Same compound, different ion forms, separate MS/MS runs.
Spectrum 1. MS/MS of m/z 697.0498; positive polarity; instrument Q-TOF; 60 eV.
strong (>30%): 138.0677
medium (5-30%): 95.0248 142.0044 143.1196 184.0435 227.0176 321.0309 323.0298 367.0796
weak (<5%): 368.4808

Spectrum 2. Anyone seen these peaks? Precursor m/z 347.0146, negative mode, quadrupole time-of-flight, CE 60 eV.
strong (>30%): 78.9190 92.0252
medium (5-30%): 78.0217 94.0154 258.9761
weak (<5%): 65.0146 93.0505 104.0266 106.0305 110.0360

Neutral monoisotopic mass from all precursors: 348.0213 from 697.0498 as [2M+H]+; 348.0219 from 347.0146 as [M-H]-.
Q: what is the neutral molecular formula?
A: C14H13BrN4O2
Q: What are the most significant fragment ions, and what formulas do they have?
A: from the [2M+H]+ precursor, 227.0176 C9H12BrN2+, 138.0677 C6H8N3O+, 95.0248 C4H3N2O+
Q: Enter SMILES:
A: O=C1NCCN(C(=O)c2cn[nH]c2)C1c1cccc(Br)c1
